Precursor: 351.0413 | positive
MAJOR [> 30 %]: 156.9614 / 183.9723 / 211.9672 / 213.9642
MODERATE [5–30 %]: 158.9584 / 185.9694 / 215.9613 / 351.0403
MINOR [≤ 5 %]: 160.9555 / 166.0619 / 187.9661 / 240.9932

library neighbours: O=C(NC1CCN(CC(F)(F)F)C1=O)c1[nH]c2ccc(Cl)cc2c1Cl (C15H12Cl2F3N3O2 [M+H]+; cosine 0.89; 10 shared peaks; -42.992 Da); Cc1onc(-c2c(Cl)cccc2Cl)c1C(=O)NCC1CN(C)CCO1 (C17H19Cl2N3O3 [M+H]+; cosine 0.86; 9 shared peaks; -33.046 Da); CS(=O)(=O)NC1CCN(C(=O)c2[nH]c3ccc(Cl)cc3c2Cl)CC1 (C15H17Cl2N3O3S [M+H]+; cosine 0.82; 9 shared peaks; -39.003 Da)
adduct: [M+H]+
neutral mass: 350.0337
candidate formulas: C15H12Cl2N4O2 (+0.8 ppm), C14H20ClO2PS2 (+2.7 ppm), C17H12ClFO5 (-4.9 ppm); 144 CHNOPSFCl formulas within 10 ppm
formula: C15H12Cl2N4O2
fragments: 240.9932 C10H7Cl2N2O+, 211.9672 C9H4Cl2NO+, 183.9723 C8H4Cl2N+
smiles: O=C(NCc1nc(C2CC2)no1)c1[nH]c2ccc(Cl)cc2c1Cl
instrument: Bruker timsTOF Pro 2
collision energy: stepped 20/40/60 eV
ccs: 182.7
